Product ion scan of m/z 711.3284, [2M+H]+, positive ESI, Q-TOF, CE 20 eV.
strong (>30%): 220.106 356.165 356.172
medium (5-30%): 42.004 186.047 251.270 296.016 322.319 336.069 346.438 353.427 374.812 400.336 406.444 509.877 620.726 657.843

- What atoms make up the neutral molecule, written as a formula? C18H23F2NO4
- Composition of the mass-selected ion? C36H47F4N2O8+
- rdbe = 7
- Structure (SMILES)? c1cc(OC)cc(OC2CCCC2)c1C(=O)N1CCOCC(F)(F)C1
